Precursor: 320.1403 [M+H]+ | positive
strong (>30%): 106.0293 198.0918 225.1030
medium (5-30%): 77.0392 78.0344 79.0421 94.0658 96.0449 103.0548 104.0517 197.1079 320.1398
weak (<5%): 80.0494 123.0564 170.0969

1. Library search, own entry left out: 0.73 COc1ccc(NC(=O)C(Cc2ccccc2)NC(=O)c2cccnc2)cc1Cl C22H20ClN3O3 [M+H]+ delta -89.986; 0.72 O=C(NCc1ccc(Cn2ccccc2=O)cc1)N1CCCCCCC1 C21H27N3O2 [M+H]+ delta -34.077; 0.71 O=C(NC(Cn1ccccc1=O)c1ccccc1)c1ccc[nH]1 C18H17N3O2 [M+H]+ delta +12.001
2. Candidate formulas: C19H17N3O2 (+3.0 ppm), C11H24F2NO5P (-9.4 ppm), C9H21N9S2 (-9.7 ppm); 44 CHNOPSFCl formulas within 10 ppm
3. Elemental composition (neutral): C19H17N3O2
4. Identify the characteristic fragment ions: 77.0392 = phenyl
5. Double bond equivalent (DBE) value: 13
6. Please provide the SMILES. O=C(NC(Cn1ccccc1=O)c1ccccc1)c1ccncc1
7. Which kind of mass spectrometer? Bruker timsTOF Pro 2
8. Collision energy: stepped 20/40/60 eV
9. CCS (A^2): 180.6
